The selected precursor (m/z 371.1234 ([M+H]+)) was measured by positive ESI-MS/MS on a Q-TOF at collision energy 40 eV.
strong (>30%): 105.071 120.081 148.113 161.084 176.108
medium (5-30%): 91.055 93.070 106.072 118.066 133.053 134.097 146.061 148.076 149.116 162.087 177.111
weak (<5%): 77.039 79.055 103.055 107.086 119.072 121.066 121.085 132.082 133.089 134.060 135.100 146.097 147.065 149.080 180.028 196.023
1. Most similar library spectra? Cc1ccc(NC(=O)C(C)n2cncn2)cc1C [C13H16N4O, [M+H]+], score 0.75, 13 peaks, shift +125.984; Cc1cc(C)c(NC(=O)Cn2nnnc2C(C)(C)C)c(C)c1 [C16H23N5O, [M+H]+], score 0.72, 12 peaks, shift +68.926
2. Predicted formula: C20H19FN2O2S
3. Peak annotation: 180.028 C9H7FNS+
4. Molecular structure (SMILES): c1cccc(N(CC)C(=O)Cn2c(-c3ccccc3F)csc2=O)c1C
5. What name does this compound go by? N-ethyl-2-[4-(2-fluorophenyl)-2-oxo-2,3-dihydro-1,3-thiazol-3-yl]-N-(2-methylphenyl)acetamide
